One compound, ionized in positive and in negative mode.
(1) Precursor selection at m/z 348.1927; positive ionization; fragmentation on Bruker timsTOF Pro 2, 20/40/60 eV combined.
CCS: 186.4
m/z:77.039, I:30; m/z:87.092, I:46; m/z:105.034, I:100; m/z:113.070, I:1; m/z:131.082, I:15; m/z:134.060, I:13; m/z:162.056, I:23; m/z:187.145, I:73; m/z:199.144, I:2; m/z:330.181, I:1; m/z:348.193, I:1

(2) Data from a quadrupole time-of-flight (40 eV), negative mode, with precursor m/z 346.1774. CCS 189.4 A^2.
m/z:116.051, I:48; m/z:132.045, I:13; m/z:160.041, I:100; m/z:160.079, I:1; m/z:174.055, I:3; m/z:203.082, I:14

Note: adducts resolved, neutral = 347.1854 from 348.1927 as [M+H]+, 347.1847 from 346.1774 as [M-H]-.
- Identify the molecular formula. C18H25N3O4
- Formula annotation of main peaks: from the [M+H]+ precursor, 187.145 C9H19N2O2+, 162.056 C9H8NO2+, 105.034 C7H5O+, 87.092 C4H11N2+, 77.039 C6H5+
- SMILES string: CC(C)COC(=O)N1CCN(C(=O)CNC(=O)c2ccccc2)CC1
